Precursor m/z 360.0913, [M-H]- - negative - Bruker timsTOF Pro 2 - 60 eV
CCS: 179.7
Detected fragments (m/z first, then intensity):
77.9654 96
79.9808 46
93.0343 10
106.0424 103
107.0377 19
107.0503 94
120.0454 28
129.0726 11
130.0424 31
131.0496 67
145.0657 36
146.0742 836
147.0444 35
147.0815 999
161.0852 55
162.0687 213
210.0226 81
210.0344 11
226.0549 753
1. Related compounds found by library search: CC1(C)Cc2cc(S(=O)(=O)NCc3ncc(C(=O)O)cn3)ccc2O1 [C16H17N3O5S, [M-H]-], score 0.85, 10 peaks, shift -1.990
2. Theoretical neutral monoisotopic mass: 361.0984
3. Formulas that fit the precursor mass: C16H13F2N5O3 (-0.2 ppm), C18H19NO5S (+0.5 ppm), C17H17FN3O3P (-1.6 ppm); 98 CHNOPSFCl formulas within 10 ppm
4. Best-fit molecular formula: C18H19NO5S
5. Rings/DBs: 10
6. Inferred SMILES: CC1(C)Cc2cc(S(=O)(=O)NCc3ccc(C(=O)O)cc3)ccc2O1
